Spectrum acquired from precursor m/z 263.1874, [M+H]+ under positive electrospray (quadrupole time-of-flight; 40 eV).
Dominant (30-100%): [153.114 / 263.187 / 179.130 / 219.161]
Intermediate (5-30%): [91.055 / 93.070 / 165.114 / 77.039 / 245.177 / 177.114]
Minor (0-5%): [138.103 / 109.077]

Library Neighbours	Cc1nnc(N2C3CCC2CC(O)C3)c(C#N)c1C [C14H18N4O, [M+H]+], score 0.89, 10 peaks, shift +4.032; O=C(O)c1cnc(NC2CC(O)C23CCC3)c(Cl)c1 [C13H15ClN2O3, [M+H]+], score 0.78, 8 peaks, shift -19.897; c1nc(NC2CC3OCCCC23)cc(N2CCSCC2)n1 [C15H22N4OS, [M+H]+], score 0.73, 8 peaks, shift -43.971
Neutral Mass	262.1794
Formula	C14H22N4O
Fragments	219.161 C12H19N4+; 179.130 C9H15N4+; 153.114 C7H13N4+; 93.070 C7H9+; 91.055 C7H7+
Groups	alcohol, piperidine, pyrrolidine
Smiles	CCc1nnc(N2C3CCC2CC(O)C3)nc1CC
